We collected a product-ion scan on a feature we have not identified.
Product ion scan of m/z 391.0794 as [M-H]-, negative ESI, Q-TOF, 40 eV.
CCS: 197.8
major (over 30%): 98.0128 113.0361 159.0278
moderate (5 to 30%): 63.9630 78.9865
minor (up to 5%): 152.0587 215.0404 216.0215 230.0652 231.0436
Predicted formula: C18H20N2O4S2. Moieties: amide; benzene ring; thiophene. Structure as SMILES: CN(CC(=O)NC1CCS(=O)(=O)C1)C(=O)c1ccc(-c2ccccc2)s1.
